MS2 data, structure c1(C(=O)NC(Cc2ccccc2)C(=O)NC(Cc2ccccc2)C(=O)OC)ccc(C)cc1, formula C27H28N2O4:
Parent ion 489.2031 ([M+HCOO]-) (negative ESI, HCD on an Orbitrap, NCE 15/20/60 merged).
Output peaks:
443.1960 100
134.0603 40
276.1017 37
116.0496 28
308.1280 27
41.9979 25
411.1698 15
140.0494 11
157.0520 11
281.1285 9
44.9977 9
367.1801 8
